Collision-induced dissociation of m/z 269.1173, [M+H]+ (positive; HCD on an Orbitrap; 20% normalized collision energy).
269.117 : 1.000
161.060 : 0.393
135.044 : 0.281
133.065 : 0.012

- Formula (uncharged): C17H16O3
- Annotate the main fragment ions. 161.060 C10H9O2+; 135.044 C8H7O2+
- Ontology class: Chalcones and dihydrochalcones
- Deduced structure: COc1ccc(C=CC(=O)c2ccc(OC)cc2)cc1
- Identify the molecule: 4,4'-Dimethoxychalcone
